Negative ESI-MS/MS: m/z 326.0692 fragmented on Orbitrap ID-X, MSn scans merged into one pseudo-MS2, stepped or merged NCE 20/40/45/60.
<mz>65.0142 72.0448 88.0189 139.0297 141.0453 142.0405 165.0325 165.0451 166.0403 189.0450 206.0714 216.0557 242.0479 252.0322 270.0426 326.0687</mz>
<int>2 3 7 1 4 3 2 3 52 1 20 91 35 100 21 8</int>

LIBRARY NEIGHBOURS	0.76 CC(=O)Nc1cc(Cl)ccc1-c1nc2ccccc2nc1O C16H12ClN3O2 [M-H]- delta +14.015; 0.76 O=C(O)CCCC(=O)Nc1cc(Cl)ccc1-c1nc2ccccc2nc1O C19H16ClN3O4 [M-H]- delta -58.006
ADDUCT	[M-H]-
FORMULA	C17H14ClN3O2
SMILES	CCC(=O)Nc1ccccc1-c1nc2cc(Cl)ccc2[nH]c1=O
